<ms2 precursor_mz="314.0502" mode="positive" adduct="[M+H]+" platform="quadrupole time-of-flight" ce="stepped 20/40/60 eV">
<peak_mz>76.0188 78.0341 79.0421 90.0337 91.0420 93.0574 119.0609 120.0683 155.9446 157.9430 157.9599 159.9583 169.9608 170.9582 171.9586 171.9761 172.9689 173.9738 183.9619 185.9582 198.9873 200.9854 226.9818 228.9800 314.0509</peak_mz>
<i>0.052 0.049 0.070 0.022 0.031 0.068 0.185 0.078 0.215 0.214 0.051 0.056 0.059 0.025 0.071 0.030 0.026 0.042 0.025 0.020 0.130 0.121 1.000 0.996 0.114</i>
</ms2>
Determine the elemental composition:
C12H16BrN3O2
In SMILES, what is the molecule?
N1(C(=O)c2cc(Br)cnc2N(C)C)CCOCC1
